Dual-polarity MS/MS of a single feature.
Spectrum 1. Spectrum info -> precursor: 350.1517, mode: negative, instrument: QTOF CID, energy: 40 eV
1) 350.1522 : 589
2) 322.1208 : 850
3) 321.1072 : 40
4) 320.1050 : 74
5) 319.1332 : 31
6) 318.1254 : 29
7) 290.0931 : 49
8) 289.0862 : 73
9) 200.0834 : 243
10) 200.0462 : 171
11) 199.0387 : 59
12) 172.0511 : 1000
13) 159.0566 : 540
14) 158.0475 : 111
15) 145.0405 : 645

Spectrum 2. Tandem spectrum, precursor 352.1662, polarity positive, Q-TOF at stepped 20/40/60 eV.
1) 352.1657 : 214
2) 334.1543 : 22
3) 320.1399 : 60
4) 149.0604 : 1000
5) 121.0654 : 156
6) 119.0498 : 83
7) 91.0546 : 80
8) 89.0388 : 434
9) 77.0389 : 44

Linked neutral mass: 351.1590 from 350.1517 as [M-H]-; 351.1589 from 352.1662 as [M+H]+
1. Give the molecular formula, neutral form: C20H21N3O3
2. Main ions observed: from the [M+H]+ precursor, 149.0604 C9H9O2+; 121.0654 C8H9O+; 119.0498 C8H7O+; 91.0546 C7H7+; 89.0388 C7H5+
3. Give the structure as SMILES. c1ccc(COC)cc1C(=O)N(CC)Cc1nc2ccccc2c(=O)[nH]1
